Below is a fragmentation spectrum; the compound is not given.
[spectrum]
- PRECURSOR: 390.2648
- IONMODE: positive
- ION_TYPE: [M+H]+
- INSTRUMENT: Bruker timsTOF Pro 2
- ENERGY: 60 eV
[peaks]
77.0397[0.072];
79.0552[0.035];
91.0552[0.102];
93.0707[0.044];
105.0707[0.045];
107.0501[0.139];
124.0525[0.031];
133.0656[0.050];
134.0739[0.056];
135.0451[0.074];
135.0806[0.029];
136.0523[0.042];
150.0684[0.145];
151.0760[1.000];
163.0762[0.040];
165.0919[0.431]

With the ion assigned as [M+H]+, the free molecule has mass 390.2648 - 1.0073 = 389.2575.
Of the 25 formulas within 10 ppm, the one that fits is C23H35NO4 (+2.4 ppm, RDBE 7).
How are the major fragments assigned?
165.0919 C10H13O2+, loss of C13H23NO2
151.0760 C9H11O2+, loss of C14H25NO2
150.0684 C9H10O2+, loss of C14H26NO2
135.0451 C8H7O2+, loss of C15H29NO2
134.0739 C9H10O+, loss of C14H26NO3
107.0501 C7H7O+, loss of C16H29NO3
105.0707 C8H9+, loss of C15H27NO4
91.0552 C7H7+, loss of C16H29NO4
77.0397 C6H5+, loss of C17H31NO4; phenyl
Possible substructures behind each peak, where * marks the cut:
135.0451 *c1ccc(OC)c(OC)c1
We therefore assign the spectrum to CCOC1CC2(CCN(C(=O)C(CC)(CC)c3ccc(OC)c(OC)c3)C2)C1, a compound of formula C23H35NO4.
